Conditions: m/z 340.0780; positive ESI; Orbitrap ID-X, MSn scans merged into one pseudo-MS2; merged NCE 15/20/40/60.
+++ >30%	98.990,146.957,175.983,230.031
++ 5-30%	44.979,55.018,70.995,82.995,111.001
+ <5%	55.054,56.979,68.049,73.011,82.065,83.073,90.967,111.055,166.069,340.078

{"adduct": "[M+H]+", "neutral_mass": "339.0711", "candidate_formulas": "C14H17N3O3S2 (-1.2 ppm), C8H16F3N3O6S (-1.4 ppm), C9H17F3NO7P (+3.7 ppm), C12H8F3N7O2 (+4.6 ppm); 45 CHNOPSFCl formulas within 5 ppm", "formula": "C14H17N3O3S2", "precursor_ion": "C14H18N3O3S2+", "fragments": "230.031 C9H12NO2S2+; 175.983 C5H6NO2S2+; 146.957 C4H3O2S2+; 82.995 C4H3S+; 55.054 C4H7+; 55.018 C3H3O+", "smiles": "Cc1ccc(OC2CCCN(S(=O)(=O)c3cccs3)C2)nn1"}
